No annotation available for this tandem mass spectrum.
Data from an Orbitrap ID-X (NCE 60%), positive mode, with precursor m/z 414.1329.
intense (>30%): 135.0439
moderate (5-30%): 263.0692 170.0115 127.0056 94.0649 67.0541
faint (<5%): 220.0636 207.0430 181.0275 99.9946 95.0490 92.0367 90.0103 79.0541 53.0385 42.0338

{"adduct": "[M+H]+", "formula": "C20H20ClN5O3", "name": "N-[(2H-1,3-BENZODIOXOL-5-YL)METHYL]-1-{8-CHLORO-[1,2,4]TRIAZOLO[4,3-A]PYRIDIN-3-YL}PIPERIDINE-3-CARBOXAMIDE", "smiles": "O=C(NCc1ccc2c(c1)OCO2)C1CCCN(c2nnc3c(Cl)cccn23)C1"}
